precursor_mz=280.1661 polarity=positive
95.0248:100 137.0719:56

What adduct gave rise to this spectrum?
[M+H]+
Candidate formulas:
C14H21N3O3 (+1.9 ppm), C9H22ClN7O (+5.0 ppm), C8H22N7O2P (+5.6 ppm), C12H18FN7 (-7.0 ppm), C14H24ClF2N (+8.2 ppm); 10 CHNOPSFCl formulas within 10 ppm
What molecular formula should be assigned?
C14H21N3O3
Annotate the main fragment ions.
137.0719 C7H9N2O+, 95.0248 C4H3N2O+
Compound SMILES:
COC(=O)C1CCCCN1C(=O)c1ccn(C(C)C)n1
Which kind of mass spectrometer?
Bruker timsTOF Pro 2
Energy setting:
40 eV
Collision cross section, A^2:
164.8
